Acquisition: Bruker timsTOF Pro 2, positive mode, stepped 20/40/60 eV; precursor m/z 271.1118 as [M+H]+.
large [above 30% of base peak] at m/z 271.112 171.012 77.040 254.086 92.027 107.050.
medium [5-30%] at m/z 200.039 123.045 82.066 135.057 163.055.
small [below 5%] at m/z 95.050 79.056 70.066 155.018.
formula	C12H18N2O3S
fragments	254.086 C12H16NO3S+; 200.039 C8H10NO3S+; 171.012 C7H7O3S+; 163.055 C5H11N2O2S+; 107.050 C7H7O+; 92.027 C6H4O+; 82.066 C5H8N+
smiles	COc1ccc(S(=O)(=O)N2CCC(CN)C2)cc1
